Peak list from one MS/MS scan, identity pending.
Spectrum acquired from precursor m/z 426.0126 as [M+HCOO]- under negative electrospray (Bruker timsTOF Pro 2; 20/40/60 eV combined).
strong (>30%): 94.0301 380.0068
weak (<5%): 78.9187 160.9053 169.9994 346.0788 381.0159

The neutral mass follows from [M+HCOO]- as 426.0126 - 44.9982 = 381.0144 Da.
The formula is C15H16BrN3O2S (-0.7 ppm, RDBE 9).
Subformula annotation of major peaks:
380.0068 C15H15BrN3O2S-, loss of formic acid from the adduct (CH2O2)
94.0301 C5H4NO-, loss of C11H13BrN2O3S
Substructures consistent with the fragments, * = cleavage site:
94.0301 *Oc1ccncc1
Pretty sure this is O=C(NCc1cc(Br)cs1)N1CCC(Oc2ccncc2)C1 - formula checks out as C15H16BrN3O2S.
